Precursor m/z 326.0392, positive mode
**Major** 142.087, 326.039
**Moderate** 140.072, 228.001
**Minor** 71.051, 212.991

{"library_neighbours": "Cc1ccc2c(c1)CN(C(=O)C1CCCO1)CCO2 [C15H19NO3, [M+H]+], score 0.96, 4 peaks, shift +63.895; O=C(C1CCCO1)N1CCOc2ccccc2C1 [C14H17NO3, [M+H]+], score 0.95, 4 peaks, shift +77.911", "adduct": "[M+H]+", "neutral_mass": "325.0314", "formula": "C14H16BrNO3", "fragments": "228.001 C9H11BrNO+, 142.087 C7H12NO2+, 140.072 C7H10NO2+", "smiles": "O=C(C1CCCO1)N1CCOc2cc(Br)ccc2C1", "instrument": "Bruker timsTOF Pro 2", "collision_energy": "20 eV", "ccs": "164.1"}
